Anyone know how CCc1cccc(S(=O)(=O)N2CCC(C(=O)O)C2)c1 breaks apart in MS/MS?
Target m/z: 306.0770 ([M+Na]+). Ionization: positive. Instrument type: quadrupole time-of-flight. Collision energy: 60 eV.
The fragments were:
peak_mz 133.066 | I 57
peak_mz 115.055 | I 19
peak_mz 105.071 | I 100
peak_mz 104.063 | I 2
peak_mz 103.055 | I 70
peak_mz 91.055 | I 16
peak_mz 79.055 | I 69
peak_mz 77.039 | I 59
Ion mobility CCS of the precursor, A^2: 170.8
